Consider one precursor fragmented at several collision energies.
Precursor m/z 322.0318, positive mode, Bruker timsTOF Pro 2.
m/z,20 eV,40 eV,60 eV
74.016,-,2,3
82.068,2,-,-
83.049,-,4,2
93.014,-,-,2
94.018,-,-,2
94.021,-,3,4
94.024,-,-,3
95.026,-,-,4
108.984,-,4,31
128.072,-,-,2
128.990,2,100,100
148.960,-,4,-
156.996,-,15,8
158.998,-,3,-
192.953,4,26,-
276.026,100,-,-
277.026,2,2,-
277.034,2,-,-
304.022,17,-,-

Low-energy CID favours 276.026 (C11H12ClFNO2S+), whereas high-energy CID favours 128.990 (C6H3ClF+).
ADDUCT	[M+H]+
FRAGMENTS	304.022 C12H12ClFNO3S+, 276.026 C11H12ClFNO2S+, 192.953 C6H3ClFO2S+, 128.990 C6H3ClF+, 108.984 C6H2Cl+
FORMULA	C12H13ClFNO4S
SMILES	CC1CN(S(=O)(=O)c2cc(F)cc(Cl)c2)CC1C(=O)O
